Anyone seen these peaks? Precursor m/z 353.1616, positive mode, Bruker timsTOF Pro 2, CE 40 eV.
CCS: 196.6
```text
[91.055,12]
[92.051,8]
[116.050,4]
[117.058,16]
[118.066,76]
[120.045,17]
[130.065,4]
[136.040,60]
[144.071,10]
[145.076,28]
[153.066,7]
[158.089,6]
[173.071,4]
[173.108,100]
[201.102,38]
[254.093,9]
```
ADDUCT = [M+H]+
FORMULA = C19H20N4O3
FRAGMENTS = 254.093 C14H12N3O2+; 201.102 C12H13N2O+; 173.108 C11H13N2+; 145.076 C9H9N2+; 136.040 C7H6NO2+; 120.045 C7H6NO+; 118.066 C8H8N+; 117.058 C8H7N+
SMILES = Cn1cc(C(=O)NC2CC(=O)N(C3CC3)C2c2cccnc2)ccc1=O
